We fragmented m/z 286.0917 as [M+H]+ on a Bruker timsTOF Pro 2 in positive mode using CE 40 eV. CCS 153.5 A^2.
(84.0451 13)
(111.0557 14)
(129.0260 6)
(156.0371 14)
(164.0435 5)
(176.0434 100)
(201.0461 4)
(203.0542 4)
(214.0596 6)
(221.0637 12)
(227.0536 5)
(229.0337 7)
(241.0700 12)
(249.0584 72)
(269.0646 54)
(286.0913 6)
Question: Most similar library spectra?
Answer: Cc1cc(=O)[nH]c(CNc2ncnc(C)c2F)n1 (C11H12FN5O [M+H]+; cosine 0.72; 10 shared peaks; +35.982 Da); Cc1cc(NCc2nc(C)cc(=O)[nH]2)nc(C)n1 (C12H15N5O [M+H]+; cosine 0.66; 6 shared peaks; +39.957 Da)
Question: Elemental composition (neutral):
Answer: C11H10F3N5O
Question: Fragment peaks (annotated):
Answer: 269.0646 C11H8F3N4O+; 249.0584 C11H7F2N4O+; 176.0434 C6H5F3N3+; 164.0435 C5H5F3N3+; 156.0371 C6H4F2N3+; 129.0260 C5H3F2N2+; 111.0557 C5H7N2O+
Question: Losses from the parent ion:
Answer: H3N (ammonia) to 269.0646
Question: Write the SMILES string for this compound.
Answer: Cc1cc(=O)[nH]c(CNc2nccc(C(F)(F)F)n2)n1
